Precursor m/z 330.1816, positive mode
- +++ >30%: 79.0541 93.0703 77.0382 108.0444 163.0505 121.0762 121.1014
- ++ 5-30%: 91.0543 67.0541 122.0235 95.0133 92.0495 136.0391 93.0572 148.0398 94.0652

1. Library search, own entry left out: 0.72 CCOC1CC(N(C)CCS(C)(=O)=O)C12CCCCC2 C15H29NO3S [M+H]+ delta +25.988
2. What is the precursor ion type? [M+H]+
3. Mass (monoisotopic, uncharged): 329.1739
4. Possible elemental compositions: C18H23N3O3 (+1.2 ppm), C15H24FN3O4 (-2.3 ppm), C12H28ClN3O5 (+7.8 ppm), C14H29ClFNO4 (-7.9 ppm); 36 CHNOPSFCl formulas within 10 ppm
5. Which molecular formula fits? C18H23N3O3
6. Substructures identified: amide; primary amine; benzene ring
7. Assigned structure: Cn1c(=O)oc2ccc(NC(=O)C3CC4CCCC(C3)C4N)cc21
8. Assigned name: 9-amino-N-(3-methyl-2-oxo-2,3-dihydro-1,3-benzoxazol-5-yl)bicyclo[3.3.1]nonane-3-carboxamide
9. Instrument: Bruker timsTOF Pro 2
10. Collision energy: 60 eV
11. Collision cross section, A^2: 197.9
